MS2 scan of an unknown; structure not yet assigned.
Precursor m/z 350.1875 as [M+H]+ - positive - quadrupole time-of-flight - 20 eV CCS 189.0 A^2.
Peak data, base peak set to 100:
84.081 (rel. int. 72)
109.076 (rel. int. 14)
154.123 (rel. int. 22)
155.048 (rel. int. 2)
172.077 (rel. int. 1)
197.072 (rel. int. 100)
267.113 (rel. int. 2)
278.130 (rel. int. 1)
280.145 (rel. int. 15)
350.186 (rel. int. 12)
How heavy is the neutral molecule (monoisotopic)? 349.1790
Parent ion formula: C21H24N3O2+
Q: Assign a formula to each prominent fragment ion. 197.072 C12H9N2O+, 154.123 C9H16NO+, 84.081 C5H10N+
Which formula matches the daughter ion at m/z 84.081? C5H10N+
Q: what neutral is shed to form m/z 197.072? C9H15NO
Any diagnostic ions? 84.081 = tetrahydropyridinium (piperidine type)
Give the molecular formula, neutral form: C21H23N3O2
Degree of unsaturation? 12
Does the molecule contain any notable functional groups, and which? amide; benzene ring; piperidine
Propose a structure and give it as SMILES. CC(C)C(=O)N1CCCCC1c1nnc(-c2ccc3ccccc3c2)o1
